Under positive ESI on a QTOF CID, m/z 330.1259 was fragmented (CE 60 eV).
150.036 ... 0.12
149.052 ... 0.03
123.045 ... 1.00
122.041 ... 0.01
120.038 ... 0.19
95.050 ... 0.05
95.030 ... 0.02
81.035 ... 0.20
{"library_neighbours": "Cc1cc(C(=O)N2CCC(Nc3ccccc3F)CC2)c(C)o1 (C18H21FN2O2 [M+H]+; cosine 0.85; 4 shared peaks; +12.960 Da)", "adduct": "[M+H]+", "formula": "C17H16FN3O3", "fragments": "150.036 C8H5FNO+", "smiles": "C(NC(=O)c1cc(C)oc1C)(c1noc(C)n1)c1ccccc1F"}
